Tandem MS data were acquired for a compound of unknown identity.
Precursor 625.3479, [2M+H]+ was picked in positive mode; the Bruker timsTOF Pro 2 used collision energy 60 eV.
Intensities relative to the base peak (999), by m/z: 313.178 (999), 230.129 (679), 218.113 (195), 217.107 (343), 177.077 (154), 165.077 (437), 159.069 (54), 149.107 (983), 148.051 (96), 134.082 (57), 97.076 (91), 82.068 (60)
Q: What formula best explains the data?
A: C16H20N6O
Q: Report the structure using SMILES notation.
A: Cn1nccc1C1CCCCN1Cc1cc(=O)n2nccc2[nH]1
